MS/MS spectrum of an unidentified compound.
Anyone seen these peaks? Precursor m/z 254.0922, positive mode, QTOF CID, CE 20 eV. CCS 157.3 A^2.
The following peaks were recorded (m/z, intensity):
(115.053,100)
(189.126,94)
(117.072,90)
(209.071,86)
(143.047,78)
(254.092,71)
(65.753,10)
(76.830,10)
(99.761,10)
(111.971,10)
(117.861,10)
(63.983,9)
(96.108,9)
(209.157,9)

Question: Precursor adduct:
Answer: [M+H-CH3OH]+
Question: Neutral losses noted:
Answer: CH3NO (formamide (or NH3 + CO)) to 209.071
Question: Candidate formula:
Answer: C15H15N3O3
Question: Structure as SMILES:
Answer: COC(=O)c1n[nH]cc1NC(=O)C1CCc2ccccc21
